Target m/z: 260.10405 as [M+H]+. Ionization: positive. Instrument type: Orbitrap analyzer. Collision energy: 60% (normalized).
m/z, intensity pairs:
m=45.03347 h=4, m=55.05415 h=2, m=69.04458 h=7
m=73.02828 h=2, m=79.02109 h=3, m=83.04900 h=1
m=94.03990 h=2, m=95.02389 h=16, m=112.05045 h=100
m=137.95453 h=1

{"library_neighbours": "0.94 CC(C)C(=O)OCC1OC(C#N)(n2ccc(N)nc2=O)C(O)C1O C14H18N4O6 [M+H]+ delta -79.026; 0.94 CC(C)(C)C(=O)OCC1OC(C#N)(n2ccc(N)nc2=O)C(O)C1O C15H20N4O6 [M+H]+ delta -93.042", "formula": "C10H14FN3O4", "precursor_ion": "C10H15FN3O4+", "fragments": "112.05045 C4H6N3O+; 95.02389 C4H3N2O+; 69.04458 C3H5N2+; 45.03347 C2H5O+", "smiles": "CC1(F)C(O)C(CO)OC1n1ccc(N)nc1=O"}
